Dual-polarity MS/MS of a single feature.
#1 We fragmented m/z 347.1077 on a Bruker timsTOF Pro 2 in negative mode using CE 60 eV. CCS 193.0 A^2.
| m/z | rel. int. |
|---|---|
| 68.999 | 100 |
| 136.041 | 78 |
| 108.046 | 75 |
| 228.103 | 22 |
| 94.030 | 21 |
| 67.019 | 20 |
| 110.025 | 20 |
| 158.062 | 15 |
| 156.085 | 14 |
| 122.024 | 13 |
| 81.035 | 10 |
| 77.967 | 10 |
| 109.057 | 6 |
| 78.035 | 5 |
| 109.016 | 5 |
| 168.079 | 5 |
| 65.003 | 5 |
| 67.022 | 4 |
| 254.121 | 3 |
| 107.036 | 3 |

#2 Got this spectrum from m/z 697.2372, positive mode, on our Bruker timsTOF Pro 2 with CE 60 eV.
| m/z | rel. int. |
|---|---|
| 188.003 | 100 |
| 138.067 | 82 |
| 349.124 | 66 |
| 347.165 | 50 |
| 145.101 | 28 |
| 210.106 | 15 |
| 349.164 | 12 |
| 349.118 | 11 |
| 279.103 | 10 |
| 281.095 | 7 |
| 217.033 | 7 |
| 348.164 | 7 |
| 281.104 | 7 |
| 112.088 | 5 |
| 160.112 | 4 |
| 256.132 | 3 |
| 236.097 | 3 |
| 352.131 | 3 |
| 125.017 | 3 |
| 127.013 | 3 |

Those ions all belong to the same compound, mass 348.1150 from 347.1077 as [M-H]-; 348.1150 from 697.2372 as [2M+H]+.
Q: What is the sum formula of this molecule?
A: C17H20N2O4S
Q: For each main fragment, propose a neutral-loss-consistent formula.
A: from the [2M+H]+ precursor, 188.003 C6H6NO4S+, 160.112 C11H14N+, 145.101 C11H13+
Q: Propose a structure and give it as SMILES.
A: CNS(=O)(=O)c1cc(C(=O)N2CCC(c3ccccc3C)C2)co1
